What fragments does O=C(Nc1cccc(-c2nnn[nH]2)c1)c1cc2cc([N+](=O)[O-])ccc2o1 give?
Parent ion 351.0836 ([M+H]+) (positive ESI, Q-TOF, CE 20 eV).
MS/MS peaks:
m/z:117.045, I:3; m/z:118.042, I:5; m/z:132.056, I:5; m/z:135.056, I:6;
m/z:145.029, I:12, id:C9H5O2+; m/z:160.051, I:18; m/z:164.034, I:10, id:C8H6NO3+; m/z:190.014, I:26, id:C9H4NO4+;
m/z:262.074, I:6; m/z:277.085, I:8; m/z:305.067, I:5; m/z:308.067, I:77;
m/z:323.078, I:100; m/z:351.084, I:21, id:C16H11N6O4+
Collision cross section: 192.9
